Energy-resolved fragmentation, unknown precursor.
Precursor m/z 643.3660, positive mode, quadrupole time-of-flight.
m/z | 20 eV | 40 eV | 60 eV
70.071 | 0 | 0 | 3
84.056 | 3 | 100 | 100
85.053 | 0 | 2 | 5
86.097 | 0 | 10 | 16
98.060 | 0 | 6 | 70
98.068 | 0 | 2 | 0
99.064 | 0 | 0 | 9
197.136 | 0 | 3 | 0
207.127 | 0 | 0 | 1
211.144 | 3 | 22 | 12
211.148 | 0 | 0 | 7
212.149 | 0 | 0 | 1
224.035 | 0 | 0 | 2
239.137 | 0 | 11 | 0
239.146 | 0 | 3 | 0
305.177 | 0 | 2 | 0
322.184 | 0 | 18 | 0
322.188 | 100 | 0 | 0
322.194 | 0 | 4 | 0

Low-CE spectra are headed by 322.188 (C15H24N5O3+); high-CE spectra are headed by 84.056 (C3H6N3+).
1. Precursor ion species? [2M+H]+
2. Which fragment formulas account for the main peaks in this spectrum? 322.188 C15H24N5O3+, 211.144 C11H19N2O2+, 98.060 C5H8NO+, 86.097 C5H12N+, 84.056 C3H6N3+
3. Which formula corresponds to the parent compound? C15H23N5O3
4. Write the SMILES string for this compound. CC(C)CC(NC(=O)C1CCC(=O)N1C)C(=O)Nc1cc[nH]n1
